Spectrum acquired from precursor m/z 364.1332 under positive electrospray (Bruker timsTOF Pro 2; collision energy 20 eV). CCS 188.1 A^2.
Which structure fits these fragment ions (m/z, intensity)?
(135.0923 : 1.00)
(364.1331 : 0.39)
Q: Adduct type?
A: [M+H]+
Q: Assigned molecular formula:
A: C17H21N3O4S
Q: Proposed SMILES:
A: CN(Cc1cn2c(n1)CCCC2)S(=O)(=O)c1ccc2c(c1)OCCO2
